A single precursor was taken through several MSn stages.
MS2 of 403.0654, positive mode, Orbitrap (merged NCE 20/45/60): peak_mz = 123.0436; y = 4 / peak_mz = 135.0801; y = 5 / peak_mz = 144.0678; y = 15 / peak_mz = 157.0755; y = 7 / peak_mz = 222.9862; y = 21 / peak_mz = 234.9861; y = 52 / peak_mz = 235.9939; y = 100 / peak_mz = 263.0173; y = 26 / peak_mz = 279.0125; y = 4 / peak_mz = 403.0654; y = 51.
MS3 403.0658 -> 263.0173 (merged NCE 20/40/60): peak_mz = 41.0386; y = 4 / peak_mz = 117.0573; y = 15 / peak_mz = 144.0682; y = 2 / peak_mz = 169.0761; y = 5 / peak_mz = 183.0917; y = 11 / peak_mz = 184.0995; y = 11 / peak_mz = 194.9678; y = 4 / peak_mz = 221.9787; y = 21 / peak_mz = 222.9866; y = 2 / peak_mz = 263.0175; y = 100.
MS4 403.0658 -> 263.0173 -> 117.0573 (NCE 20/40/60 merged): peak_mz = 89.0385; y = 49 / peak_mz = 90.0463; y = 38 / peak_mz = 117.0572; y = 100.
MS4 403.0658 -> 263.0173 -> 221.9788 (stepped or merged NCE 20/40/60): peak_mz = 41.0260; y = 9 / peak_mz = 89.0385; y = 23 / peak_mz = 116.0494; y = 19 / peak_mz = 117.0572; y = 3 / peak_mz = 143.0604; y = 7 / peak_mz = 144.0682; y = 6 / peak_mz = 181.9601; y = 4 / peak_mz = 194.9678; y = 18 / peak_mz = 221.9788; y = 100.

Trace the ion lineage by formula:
C19H20BrN2O3+ -(C7H8O3)-> C12H12BrN2+ -(C3H5)-> C9H7BrN2+
1. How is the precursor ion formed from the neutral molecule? [M+H]+
2. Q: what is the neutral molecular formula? C19H19BrN2O3
3. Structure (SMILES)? COc1ccc(OCC(O)Cn2cnc(-c3ccc(Br)cc3)c2)cc1
4. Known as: 1-[4-(4-Bromo-phenyl)-imidazol-1-yl]-3-(4-methoxy-phenoxy)-propan-2-ol
